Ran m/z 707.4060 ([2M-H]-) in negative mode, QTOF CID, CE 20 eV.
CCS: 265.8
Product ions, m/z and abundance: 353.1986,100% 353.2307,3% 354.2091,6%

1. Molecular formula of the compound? C20H26N4O2
2. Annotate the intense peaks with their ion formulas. 353.1986 C20H25N4O2-
